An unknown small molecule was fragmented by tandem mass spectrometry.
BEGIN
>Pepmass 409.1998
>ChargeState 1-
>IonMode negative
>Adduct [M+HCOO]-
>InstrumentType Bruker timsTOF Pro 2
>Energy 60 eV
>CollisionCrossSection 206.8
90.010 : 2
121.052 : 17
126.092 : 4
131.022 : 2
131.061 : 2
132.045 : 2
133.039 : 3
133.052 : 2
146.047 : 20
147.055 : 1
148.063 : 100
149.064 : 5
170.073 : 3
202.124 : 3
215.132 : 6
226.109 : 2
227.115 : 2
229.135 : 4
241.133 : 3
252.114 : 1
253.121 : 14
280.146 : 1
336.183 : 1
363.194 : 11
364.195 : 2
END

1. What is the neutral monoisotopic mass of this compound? 364.2012
2. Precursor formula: C21H25N6O3-
3. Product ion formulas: 148.063 C6H6N5-; 146.047 C6H4N5-; 121.052 C5H5N4-
4. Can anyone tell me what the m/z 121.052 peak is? C5H5N4-
5. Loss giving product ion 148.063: C15H19NO3
6. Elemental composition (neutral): C20H24N6O
7. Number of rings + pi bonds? 12
8. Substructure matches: amide; aniline nitrogen; benzene ring; pyrazole; pyrimidine
9. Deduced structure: Cn1ncc2c(NCc3cccc(NC(=O)C4CCCCC4)c3)ncnc21
